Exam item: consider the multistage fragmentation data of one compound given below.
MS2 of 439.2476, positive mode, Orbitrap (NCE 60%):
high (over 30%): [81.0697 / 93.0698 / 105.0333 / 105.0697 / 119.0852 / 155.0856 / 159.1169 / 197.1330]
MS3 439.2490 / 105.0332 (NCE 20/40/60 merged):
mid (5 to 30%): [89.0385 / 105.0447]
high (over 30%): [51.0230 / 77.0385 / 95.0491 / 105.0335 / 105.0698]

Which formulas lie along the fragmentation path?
C27H35O5+, minus C20H30O4 gives C7H5O+
Question: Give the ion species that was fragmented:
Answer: [M+H-H2O]+
Question: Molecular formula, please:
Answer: C27H36O6
Question: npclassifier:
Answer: Terpenoids; Diterpenoids
Question: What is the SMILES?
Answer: C=C1C(O)C(OC(=O)c2ccccc2)C2C(C)(C(=O)O)CCCC2(C)C1CCC(C)=CCO
Question: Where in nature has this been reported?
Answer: Scoparia dulcis
